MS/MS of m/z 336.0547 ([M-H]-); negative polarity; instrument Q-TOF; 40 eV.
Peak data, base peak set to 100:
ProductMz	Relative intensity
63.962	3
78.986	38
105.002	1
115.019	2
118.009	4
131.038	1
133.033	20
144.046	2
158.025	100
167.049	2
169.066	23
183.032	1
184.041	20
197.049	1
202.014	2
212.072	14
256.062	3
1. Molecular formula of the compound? C15H15NO6S
2. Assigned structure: CS(=O)(=O)C1(C(=O)Nc2ccc3oc(C(=O)O)cc3c2)CCC1
3. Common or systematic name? 5-(1-methanesulfonylcyclobutaneamido)-1-benzofuran-2-carboxylic acid
